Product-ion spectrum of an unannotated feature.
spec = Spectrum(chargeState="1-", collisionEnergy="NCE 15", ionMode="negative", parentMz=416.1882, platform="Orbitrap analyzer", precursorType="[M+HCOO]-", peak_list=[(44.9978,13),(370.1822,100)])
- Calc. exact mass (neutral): 371.1897
- Peak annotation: 370.1822 C22H25FNO3-
- What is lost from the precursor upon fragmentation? CH2O2 (formic acid from the adduct) to 370.1822
- Formula: C22H26FNO3
- From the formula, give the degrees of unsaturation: 10
- Inferred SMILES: N(CC(O)c1cc(C)cc(C)c1)C(=O)C1(c2ccc(F)cc2)CCOCC1
- Chemical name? N-[2-(3,5-dimethylphenyl)-2-hydroxyethyl]-4-(4-fluorophenyl)oxane-4-carboxamide
